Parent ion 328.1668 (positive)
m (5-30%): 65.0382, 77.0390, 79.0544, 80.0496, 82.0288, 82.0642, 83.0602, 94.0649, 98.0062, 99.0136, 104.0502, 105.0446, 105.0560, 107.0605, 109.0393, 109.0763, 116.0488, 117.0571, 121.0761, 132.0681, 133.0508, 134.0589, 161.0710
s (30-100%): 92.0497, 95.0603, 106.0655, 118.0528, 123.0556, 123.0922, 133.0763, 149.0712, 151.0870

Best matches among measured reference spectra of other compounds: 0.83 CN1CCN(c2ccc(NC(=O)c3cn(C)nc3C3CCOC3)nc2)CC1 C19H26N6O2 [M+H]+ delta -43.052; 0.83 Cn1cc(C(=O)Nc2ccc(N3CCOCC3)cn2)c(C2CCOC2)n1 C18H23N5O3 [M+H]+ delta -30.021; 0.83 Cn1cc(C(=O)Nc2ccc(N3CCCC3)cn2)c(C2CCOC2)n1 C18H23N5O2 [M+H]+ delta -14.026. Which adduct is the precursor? [M+H]+. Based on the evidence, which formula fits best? C18H21N3O3. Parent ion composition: C18H22N3O3+. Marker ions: 77.0390 = phenyl. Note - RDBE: 10. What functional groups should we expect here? amide; methoxy; benzene ring; pyrazole. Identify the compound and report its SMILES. COc1ccc2c(c1)CCN2C(=O)c1cn(C)nc1C1CCOC1. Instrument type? Bruker timsTOF Pro 2. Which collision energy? 60 eV. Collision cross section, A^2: 177.3.
